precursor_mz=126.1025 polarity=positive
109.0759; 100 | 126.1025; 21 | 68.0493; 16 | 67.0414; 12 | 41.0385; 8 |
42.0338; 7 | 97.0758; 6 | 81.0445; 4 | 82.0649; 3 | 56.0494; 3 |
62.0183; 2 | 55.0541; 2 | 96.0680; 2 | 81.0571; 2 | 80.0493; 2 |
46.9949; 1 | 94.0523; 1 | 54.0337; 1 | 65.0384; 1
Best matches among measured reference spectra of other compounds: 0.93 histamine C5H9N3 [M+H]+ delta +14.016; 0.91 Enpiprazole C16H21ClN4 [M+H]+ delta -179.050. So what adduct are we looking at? [M+H]+. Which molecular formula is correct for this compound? C6H11N3. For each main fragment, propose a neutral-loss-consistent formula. 109.0759 C6H9N2+, 97.0758 C5H9N2+, 81.0445 C4H5N2+, 42.0338 C2H4N+. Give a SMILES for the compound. Cn1cnc(CCN)c1. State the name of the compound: 1-Methylhistamine. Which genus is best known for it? Homo. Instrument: Orbitrap ID-X. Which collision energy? stepped or merged NCE 20/30/60.
